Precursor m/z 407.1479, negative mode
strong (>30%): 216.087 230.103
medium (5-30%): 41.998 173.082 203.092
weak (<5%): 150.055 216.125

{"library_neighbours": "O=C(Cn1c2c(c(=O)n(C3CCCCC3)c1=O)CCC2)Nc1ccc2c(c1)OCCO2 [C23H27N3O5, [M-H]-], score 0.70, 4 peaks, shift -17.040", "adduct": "[M-H]-", "candidate_formulas": "C20H20N6O4 (+1.4 ppm), C14H30FO10P (-2.2 ppm), C19H25ClN4O4 (-3.1 ppm), C15H21ClN10O2 (+3.5 ppm); 83 CHNOPSFCl formulas within 5 ppm", "formula": "C20H20N6O4", "rdbe": "14", "smiles": "COC(=O)c1ccc(NC(=O)Cn2cnc3nc(N4CCCC4)ncc3c2=O)cc1", "instrument": "Orbitrap ID-X", "collision_energy": "NCE 45%"}
